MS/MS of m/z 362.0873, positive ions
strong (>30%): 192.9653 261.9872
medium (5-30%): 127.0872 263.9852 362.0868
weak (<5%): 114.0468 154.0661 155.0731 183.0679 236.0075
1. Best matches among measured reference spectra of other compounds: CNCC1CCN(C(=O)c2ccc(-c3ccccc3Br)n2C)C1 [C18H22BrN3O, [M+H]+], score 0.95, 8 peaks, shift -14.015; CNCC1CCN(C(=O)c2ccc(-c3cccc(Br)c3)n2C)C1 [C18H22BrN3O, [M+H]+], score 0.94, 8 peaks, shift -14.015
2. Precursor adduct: [M+H]+
3. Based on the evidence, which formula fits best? C17H20BrN3O
4. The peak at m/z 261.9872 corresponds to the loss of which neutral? C5H12N2
5. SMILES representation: O=C(c1ccc(-c2ccccc2Br)n1C)N1CCC(CN)C1
6. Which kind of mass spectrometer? Bruker timsTOF Pro 2
7. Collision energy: 20/40/60 eV combined
8. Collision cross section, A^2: 179.4
